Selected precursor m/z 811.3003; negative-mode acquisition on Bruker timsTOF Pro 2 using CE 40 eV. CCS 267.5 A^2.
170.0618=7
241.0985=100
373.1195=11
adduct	[2M-H]-
neutral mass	406.1529
formula	C23H22N2O5
fragments	373.1195 C22H17N2O4-; 241.0985 C14H13N2O2-; 170.0618 C11H8NO-
smiles	COC(=O)C(NC(=O)CCNC(=O)c1ccc2ccccc2c1)c1ccc(O)cc1
